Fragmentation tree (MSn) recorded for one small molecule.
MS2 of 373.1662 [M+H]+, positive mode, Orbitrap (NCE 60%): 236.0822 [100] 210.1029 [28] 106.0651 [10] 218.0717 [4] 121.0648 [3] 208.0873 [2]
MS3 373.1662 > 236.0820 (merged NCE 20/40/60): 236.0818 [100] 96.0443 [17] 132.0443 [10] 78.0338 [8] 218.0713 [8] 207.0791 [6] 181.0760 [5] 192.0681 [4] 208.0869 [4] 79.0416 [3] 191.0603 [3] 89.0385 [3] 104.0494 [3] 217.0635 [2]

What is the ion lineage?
C22H21N4O2+ -(C8H11NO)-> C14H10N3O+
Q: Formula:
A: C22H20N4O2
Q: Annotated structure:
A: COc1ccc(CNC(=O)Nc2ccccc2-c2cn3ccccc3n2)cc1
